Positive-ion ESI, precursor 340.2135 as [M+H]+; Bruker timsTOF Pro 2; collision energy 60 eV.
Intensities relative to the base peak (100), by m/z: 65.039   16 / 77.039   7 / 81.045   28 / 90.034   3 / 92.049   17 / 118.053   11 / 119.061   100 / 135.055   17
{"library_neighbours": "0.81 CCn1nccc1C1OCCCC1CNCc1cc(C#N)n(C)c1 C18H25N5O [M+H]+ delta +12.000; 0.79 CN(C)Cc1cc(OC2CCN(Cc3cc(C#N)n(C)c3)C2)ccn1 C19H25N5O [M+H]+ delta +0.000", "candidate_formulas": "C19H25N5O (+0.9 ppm), C18H30ClN3O (-4.5 ppm), C14H25F4N5 (+4.8 ppm); 23 CHNOPSFCl formulas within 10 ppm", "formula": "C19H25N5O", "fragments": "119.061 C7H7N2+; 92.049 C6H6N+; 81.045 C4H5N2+", "smiles": "C#CCn1cc(CN(C)C(=O)c2cc(C3CC3)n(C(C)(C)C)n2)cn1"}
